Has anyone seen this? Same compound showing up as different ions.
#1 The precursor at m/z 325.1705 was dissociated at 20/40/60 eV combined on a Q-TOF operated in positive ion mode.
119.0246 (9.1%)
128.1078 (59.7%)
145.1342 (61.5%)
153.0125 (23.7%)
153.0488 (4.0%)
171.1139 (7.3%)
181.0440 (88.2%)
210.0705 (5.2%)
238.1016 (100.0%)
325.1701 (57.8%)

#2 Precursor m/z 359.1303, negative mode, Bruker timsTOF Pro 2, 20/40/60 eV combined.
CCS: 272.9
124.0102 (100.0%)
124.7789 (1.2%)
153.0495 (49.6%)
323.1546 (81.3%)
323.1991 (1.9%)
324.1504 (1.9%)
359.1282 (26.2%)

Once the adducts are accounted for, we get 324.1632 from 325.1705 as [M+H]+; 324.1609 from 359.1303 as [M+Cl]-.
FORMULA	C15H24N4O2S
FRAGMENTS	from the [M+H]+ precursor, 238.1016 C11H16N3OS+; 181.0440 C8H9N2OS+; 153.0125 C6H5N2OS+; 145.1342 C7H17N2O+; 128.1078 C7H14NO+
SMILES	O=C(Nc1ccc(SCC)nc1)NC(C)CN1CCOCC1
